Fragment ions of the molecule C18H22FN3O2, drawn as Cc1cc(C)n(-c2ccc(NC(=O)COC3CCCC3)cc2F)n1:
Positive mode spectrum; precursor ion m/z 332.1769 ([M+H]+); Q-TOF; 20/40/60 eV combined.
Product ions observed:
|mass/charge|abundance|label|
|:-:|:-:|:-:|
|148.0562|0.09|C9H7FN+|
|149.0626|0.08|C9H8FN+|
|163.0683|0.02||
|166.0779|0.02||
|177.0811|0.03||
|178.0784|0.09||
|189.0827|0.02|C11H10FN2+|
|190.0889|0.03|C11H12NO2+|
|206.1096|0.07|C11H13FN3+|
|216.0941|0.02|C12H11FN3+|
|218.1098|0.51|C12H13FN3+|
|264.1151|0.10|C13H15FN3O2+|
|332.1790|1.00|C18H23FN3O2+|
